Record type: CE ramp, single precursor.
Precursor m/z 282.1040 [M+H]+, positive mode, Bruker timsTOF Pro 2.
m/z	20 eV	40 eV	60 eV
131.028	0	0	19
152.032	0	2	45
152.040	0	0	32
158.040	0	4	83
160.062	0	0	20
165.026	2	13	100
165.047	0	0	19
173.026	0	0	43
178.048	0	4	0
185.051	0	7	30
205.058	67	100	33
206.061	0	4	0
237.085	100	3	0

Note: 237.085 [C12H11F2N2O+] is the top peak at low CE, replaced by 165.026 [C8H3F2N2+] once the energy is high.
FORMULA: C13H13F2N3O2
SMILES: COC1CC(C(N)=O)N(c2c(F)cc(C#N)cc2F)C1
NAME: (2S,4S)-1-(4-cyano-2,6-difluorophenyl)-4-methoxypyrrolidine-2-carboxamide
